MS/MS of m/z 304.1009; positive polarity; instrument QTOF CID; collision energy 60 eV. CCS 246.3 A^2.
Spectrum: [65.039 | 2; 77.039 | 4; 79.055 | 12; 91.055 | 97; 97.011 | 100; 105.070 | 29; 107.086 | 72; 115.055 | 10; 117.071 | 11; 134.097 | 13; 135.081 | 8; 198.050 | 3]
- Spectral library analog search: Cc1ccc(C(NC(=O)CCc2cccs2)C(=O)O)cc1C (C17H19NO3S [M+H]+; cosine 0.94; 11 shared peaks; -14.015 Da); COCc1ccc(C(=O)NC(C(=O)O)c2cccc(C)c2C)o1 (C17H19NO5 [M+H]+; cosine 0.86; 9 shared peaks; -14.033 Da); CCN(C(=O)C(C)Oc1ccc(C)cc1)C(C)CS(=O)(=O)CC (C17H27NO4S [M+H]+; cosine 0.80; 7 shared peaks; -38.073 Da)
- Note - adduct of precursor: [M+H]+
- Formula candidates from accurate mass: C10H16F3NO6 (+2.2 ppm), C16H17NO3S (+2.3 ppm), C7H22N5O2PS2 (-5.4 ppm); 45 CHNOPSFCl formulas within 10 ppm
- What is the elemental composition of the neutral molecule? C16H17NO3S
- What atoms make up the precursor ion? C16H18NO3S+
- Assigned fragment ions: 107.086 C8H11+, 97.011 C5H5S+, 91.055 C7H7+
- Hallmark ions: 91.055 = benzyl/tropylium, 77.039 = phenyl
- Propose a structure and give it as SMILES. C(=O)(Cc1ccsc1)NC(C(=O)O)c1cc(C)cc(C)c1
